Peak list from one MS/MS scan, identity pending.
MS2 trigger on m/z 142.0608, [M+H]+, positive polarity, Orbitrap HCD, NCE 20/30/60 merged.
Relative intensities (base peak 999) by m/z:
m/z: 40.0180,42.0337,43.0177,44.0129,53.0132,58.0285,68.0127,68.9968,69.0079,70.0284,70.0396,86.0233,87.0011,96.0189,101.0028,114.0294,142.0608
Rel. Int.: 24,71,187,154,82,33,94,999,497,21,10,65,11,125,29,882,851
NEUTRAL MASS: 141.0538
FORMULA: C5H7N3O2
GROUPS: carboxylic acid
NAME: 1-ETHYL-1H-1,2,3-TRIAZOLE-5-CARBOXYLIC ACID
SMILES: CCn1nncc1C(=O)O
